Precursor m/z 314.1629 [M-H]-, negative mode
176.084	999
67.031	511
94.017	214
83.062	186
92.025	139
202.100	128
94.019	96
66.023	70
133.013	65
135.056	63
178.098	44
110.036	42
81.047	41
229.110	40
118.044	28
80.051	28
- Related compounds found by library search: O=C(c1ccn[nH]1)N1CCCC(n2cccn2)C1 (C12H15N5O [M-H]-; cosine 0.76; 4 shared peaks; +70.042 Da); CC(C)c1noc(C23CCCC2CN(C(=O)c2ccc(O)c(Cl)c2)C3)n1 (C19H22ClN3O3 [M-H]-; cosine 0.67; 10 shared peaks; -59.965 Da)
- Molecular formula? C16H21N5O2
- To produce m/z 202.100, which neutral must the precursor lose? C5H8N2O
- Structure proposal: CC(C)c1noc(C23CCCC2CN(C(=O)c2cnc[nH]2)C3)n1
- Instrument: Bruker timsTOF Pro 2
- CE: 60 eV
- CCS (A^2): 185.1
